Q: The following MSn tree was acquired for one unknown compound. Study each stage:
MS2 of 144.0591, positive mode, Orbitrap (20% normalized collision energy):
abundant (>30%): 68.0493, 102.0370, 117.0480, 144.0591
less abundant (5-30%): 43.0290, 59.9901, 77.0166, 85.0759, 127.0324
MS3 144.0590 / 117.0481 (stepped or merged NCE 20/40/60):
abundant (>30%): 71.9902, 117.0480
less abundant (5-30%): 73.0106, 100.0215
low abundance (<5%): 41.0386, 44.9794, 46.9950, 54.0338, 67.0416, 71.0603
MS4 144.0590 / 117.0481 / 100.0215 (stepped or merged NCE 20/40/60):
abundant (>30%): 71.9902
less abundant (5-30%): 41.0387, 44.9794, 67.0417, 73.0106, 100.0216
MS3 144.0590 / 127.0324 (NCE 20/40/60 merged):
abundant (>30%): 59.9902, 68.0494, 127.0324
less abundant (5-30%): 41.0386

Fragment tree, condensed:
C5H10N3S+, minus CHN gives C4H9N2S+, minus H3N gives C4H6NS+
C5H10N3S+, minus H3N gives C5H7N2S+
Question: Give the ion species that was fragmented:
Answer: [M+H]+
Question: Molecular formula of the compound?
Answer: C5H9N3S
Question: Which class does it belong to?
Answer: Organosulfur compounds > Isothioureas
Question: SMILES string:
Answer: N#CCCCSC(=N)N
Question: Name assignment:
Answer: Kevetrin
